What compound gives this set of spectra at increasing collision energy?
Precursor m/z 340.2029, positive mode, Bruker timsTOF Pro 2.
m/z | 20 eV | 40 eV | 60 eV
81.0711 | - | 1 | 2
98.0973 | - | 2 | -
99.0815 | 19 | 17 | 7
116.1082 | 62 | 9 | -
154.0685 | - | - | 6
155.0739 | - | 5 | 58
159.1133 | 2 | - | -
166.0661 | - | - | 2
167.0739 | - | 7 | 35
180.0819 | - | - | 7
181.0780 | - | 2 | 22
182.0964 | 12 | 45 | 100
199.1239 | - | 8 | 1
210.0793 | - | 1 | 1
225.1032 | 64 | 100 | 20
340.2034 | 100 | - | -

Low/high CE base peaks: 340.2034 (C20H26N3O2+) / 182.0964 (C13H12N+).
Q: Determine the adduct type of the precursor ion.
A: [M+H]+
Q: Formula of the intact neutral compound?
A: C20H25N3O2
Q: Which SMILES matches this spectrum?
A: CC(NC(=O)NC(C)C1CCCO1)c1ccc(-c2cccnc2)cc1
